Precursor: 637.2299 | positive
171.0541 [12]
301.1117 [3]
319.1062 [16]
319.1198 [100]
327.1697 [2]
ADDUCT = [2M+H]+
FORMULA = C18H14N4O2
SMILES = c1(-c2n[nH]cc2C(=O)Nc2ccc3c(c2)C(=O)NC3)ccccc1
INSTRUMENT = Bruker timsTOF Pro 2
COLLISION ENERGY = 40 eV
CCS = 251.8
